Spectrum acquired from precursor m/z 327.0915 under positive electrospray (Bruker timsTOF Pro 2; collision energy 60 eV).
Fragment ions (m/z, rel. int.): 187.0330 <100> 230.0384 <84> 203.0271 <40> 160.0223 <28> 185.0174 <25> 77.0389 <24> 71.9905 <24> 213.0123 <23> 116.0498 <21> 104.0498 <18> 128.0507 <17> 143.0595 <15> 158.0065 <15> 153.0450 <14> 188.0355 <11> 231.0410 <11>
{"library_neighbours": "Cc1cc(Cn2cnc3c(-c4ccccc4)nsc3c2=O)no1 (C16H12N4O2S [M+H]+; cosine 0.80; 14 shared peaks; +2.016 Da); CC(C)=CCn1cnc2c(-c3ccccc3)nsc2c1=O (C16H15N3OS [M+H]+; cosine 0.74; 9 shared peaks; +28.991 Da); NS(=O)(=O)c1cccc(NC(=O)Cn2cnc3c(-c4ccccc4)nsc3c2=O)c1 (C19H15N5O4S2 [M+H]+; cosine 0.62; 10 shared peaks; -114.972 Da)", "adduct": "[M+H]+", "neutral_mass": "326.0837", "formula": "C16H14N4O2S", "fragments": "230.0384 C11H8N3OS+, 213.0123 C11H5N2OS+, 77.0389 C6H5+", "groups": "amide; benzene ring; pyrimidine", "smiles": "n1(CC(=O)NCC=C)cnc2c(-c3ccccc3)nsc2c1=O"}
